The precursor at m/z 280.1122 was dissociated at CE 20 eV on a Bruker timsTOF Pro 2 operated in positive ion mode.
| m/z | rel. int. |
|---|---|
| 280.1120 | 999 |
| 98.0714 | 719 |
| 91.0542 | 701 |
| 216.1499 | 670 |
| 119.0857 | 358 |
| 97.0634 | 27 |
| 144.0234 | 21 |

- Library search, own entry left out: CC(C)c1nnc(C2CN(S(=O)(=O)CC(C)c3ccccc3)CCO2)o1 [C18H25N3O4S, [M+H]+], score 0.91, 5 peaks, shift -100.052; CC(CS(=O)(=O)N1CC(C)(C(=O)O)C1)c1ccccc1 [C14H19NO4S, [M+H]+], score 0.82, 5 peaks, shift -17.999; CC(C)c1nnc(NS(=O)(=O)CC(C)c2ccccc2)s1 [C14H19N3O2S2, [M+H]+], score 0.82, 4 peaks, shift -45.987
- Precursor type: [M+H]+
- Deduce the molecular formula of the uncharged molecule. C13H17N3O2S
- Interpreted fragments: 119.0857 C9H11+, 98.0714 C4H8N3+, 91.0542 C7H7+
- The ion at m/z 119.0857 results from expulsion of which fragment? C4H7N3O2S
- Groups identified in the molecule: sulfonamide; benzene ring; pyrazole
- Predicted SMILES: CC(CS(=O)(=O)Nc1ccnn1C)c1ccccc1
